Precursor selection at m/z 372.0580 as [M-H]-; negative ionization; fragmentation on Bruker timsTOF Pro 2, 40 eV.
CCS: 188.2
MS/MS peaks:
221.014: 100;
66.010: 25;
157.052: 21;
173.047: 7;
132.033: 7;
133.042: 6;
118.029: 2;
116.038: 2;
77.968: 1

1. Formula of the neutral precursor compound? C16H12FN5O3S
2. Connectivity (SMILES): O=C(NCc1ccc(F)cc1)c1nc2n(n1)-c1ccccc1S(=O)(=O)N2
